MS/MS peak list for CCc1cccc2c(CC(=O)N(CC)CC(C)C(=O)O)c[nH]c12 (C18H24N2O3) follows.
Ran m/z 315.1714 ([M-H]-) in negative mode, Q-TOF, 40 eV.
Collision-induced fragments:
strong (>30%): 130.086 [C6H12NO2-]
medium (5-30%): 73.030 [C3H5O2-] 156.080 [C11H10N-]
weak (<5%): 229.137 245.175
CCS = 181.2
